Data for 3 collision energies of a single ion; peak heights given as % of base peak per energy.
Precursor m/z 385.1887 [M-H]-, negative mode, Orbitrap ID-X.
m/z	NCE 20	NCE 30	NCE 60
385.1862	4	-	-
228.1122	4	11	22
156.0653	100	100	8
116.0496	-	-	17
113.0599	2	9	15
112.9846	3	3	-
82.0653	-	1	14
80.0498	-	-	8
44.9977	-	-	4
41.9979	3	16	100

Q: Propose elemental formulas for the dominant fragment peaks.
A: 41.9979 CNO-
Q: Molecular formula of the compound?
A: C20H26N4O4
Q: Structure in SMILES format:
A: CCC(C)C(NC(=O)N1CCN(C(=O)c2cc3ccccc3[nH]2)CC1)C(=O)O
